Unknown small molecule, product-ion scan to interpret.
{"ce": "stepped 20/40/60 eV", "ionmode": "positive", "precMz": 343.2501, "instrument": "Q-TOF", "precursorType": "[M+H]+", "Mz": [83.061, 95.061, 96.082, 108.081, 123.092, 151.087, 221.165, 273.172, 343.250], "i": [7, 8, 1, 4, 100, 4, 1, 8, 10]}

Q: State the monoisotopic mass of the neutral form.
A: 342.2420
Q: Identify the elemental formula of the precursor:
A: C20H31N4O+
Q: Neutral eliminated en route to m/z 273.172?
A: C5H10
Q: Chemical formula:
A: C20H30N4O
Q: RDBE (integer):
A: 8
Q: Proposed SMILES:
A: Cc1c(NC(C)C(C)C)cccc1C(=O)NC(C)(C)c1cnn(C)c1
